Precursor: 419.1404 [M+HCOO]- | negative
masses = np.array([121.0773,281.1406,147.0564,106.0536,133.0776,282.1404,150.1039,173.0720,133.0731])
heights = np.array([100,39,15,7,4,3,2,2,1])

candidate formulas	C11H28ClN6O2PS (+0.4 ppm), C12H21F3N4O6 (+2.3 ppm), C18H22N4O3S (+2.5 ppm), C15H18N8O4 (-7.8 ppm), C16H21F3N4OS (+9.0 ppm); 102 CHNOPSFCl formulas within 10 ppm
formula	C18H22N4O3S
fragments	281.1406 C16H17N4O-, 147.0564 C8H7N2O-, 133.0776 C8H9N2-, 121.0773 C7H9N2-, 106.0536 C6H6N2-
groups	amide, aniline nitrogen, sulfonamide, benzene ring, piperidine, imidazole
smiles	O=C(c1ccc(N2CCCS2(=O)=O)cc1)N1CCC(c2ncc[nH]2)CC1
instrument	Bruker timsTOF Pro 2
collision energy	60 eV
ccs	197.5
